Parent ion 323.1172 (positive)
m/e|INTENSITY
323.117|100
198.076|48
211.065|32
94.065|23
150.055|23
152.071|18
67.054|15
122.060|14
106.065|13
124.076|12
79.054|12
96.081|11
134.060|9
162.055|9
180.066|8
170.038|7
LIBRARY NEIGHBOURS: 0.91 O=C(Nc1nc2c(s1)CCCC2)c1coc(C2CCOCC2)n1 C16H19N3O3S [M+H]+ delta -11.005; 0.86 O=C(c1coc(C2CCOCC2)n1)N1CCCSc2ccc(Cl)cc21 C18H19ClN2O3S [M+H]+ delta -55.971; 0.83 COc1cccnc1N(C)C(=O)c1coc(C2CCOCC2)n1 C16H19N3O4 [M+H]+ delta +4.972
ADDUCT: [M+H]+
FORMULA: C14H18N4O3S
FRAGMENTS: 211.065 C8H11N4OS+, 152.071 C8H10NO2+, 150.055 C8H8NO2+, 94.065 C6H8N+, 67.054 C5H7+
SMILES: CCCc1nnc(NC(=O)c2coc(C3CCOCC3)n2)s1
INSTRUMENT: Orbitrap ID-X
COLLISION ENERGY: NCE 20/45/60 merged
